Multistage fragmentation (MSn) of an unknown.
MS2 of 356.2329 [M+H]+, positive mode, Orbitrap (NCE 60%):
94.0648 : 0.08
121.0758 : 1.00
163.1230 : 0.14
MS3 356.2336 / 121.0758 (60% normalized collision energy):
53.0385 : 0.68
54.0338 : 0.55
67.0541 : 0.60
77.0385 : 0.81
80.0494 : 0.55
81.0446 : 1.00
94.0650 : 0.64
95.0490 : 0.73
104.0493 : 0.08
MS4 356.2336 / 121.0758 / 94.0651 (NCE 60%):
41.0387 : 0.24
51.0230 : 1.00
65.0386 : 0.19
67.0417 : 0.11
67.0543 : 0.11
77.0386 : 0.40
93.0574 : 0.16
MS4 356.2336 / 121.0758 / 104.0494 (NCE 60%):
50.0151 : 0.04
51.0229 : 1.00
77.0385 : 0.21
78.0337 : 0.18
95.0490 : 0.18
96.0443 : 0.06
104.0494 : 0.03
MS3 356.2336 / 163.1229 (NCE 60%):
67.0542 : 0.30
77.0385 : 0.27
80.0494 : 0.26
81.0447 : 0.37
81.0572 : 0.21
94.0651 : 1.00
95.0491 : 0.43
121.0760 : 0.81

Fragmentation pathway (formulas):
C21H30N3O2+, minus C14H21NO2 gives C7H9N2+, minus CHN gives C6H8N+
C21H30N3O2+, minus C14H21NO2 gives C7H9N2+, minus H3N gives C7H6N+
C21H30N3O2+, minus C11H15NO2 gives C10H15N2+
Which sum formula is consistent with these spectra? C21H29N3O2. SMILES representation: CC(C)Oc1cccc(CC(=O)NC2CCCc3cn(C(C)C)nc32)c1.
